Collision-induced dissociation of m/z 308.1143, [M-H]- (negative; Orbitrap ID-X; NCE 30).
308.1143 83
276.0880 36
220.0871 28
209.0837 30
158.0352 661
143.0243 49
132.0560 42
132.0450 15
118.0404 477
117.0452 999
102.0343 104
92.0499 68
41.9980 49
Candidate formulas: C13H21F2NO3S (+1.8 ppm), C16H15N5O2 (-3.2 ppm), C9H20FN7S2 (+3.3 ppm); 16 CHNOPSFCl formulas within 5 ppm. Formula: C16H15N5O2. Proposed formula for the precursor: C16H14N5O2-. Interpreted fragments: 158.0352 C8H4N3O-, 143.0243 C8H3N2O-, 132.0560 C7H6N3-, 118.0404 C6H4N3-, 117.0452 C7H5N2-, 102.0343 C7H4N-, 92.0499 C6H6N-, 41.9980 CNO-. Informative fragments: 41.9980 = cyanate. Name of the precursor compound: 2-(2H-benzotriazol-2-yl)-N'-[(E)-(2-methoxyphenyl)methylidene]acetohydrazide. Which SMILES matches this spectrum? COc1ccccc1C=NNC(=O)Cn1nc2ccccc2n1.
